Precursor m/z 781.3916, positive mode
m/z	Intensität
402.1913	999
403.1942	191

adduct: [2M+Na]+
formula: C21H25N5O2
precursor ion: C42H50N10NaO4+
instrument: Bruker timsTOF Pro 2
collision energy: 20/40/60 eV combined
ccs: 287.2
